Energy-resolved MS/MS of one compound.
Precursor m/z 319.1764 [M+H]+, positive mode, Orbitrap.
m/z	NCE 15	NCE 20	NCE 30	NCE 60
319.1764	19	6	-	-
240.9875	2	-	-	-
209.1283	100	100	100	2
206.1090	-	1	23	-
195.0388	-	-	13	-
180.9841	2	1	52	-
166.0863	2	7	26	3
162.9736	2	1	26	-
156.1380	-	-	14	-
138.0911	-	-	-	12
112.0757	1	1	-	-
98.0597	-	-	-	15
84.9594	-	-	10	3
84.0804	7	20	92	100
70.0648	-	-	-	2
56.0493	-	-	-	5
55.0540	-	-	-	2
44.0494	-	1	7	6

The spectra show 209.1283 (C11H17N2O2+) as the strongest signal at low energy, with 84.0804 (C5H10N+) taking its place at high energy.
formula: C16H22N4O3
smiles: Cc1ccc(OC2CCCN(C(=O)C3CC(=O)N(C)C3)C2)nn1
